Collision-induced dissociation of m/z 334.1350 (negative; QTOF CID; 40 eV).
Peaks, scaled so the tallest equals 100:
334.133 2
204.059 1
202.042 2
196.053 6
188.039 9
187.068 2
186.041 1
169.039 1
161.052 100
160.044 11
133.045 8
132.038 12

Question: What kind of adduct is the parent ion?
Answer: [M-H]-
Question: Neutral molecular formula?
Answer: C20H18FN3O
Question: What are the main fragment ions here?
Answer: 196.053 C11H6N3O-, 188.039 C10H5FN2O-, 161.052 C9H6FN2-, 160.044 C9H5FN2-
Question: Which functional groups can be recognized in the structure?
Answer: amide, benzene ring, pyrazole, aryl fluoride
Question: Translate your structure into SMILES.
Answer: C(c1ccccc1)C1CC1NC(=O)c1c[nH]nc1-c1ccc(F)cc1
